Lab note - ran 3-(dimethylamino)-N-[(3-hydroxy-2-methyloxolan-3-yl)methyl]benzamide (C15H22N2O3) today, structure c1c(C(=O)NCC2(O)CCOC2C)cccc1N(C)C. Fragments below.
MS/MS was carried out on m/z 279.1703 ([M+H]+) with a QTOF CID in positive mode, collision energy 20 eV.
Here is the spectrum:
279.171 | 536
261.161 | 39
166.087 | 20
165.103 | 73
148.077 | 999
120.081 | 87
97.065 | 311
